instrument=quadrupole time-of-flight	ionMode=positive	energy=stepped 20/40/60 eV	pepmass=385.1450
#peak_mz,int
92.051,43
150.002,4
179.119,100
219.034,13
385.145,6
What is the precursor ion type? [M+H]+. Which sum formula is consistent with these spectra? C18H20N6O2S. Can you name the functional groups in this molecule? methoxy, tertiary amine, pyridine, thiophene, pyrimidine. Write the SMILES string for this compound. COCCN(Cc1cccnc1)Cc1nnc2n(C)c(=O)c3sccc3n12.
